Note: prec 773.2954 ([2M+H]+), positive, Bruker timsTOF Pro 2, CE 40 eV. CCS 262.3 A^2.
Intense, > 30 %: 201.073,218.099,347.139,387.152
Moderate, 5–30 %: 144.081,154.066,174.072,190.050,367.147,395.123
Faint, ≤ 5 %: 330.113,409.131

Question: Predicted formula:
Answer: C21H20F2N2O3
Question: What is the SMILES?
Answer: COc1cc(CCNC(=O)Nc2cccc3ccccc23)ccc1OC(F)F
